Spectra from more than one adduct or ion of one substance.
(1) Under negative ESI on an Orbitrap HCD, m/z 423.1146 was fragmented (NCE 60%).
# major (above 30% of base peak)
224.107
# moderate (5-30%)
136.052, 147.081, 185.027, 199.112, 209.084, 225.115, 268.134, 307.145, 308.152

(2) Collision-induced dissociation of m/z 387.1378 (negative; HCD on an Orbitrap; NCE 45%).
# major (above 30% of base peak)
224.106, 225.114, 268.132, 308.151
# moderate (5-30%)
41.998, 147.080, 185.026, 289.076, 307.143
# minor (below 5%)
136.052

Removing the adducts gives 388.1452 from 423.1146 as [M+Cl]-; 388.1451 from 387.1378 as [M-H]-.
Which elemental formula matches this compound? C20H24N2O4S. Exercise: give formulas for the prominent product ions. from the [M+Cl]- precursor, 185.027 C8H9O3S-. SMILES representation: c1(S(=O)(=O)Nc2ccc(CC(=O)NC3CC3)cc2)cc(C)c(OC)c(C)c1.
